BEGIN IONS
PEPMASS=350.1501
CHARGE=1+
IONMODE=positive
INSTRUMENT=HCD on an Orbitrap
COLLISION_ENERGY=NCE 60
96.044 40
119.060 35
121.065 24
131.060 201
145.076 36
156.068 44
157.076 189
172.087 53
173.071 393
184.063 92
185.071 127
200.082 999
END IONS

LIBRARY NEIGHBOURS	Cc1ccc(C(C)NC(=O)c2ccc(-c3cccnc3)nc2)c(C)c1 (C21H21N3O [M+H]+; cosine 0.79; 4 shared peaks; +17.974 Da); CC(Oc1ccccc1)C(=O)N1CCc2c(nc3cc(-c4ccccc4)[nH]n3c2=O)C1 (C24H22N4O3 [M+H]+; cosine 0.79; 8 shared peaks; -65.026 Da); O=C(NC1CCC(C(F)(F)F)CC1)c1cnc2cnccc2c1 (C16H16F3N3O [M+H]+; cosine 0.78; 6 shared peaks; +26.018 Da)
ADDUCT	[M+H]+
FORMULA	C20H19N3O3
PRECURSOR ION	C20H20N3O3+
SMILES	CC(Oc1ccccc1)C(=O)N1CCc2nc3ccccn3c(=O)c2C1
